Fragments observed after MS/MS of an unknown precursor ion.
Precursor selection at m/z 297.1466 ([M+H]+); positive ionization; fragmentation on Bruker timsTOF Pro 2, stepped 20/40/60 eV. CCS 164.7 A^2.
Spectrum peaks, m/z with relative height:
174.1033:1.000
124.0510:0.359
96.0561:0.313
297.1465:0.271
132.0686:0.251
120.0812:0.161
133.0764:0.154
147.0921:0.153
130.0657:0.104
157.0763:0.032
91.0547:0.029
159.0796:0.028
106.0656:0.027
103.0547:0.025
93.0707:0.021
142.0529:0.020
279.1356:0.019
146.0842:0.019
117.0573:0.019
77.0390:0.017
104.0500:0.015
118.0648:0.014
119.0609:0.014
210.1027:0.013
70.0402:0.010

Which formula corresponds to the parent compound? C15H16N6O
Report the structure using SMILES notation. Cc1ccccc1-n1nccc1NC(=O)CCc1nnc[nH]1
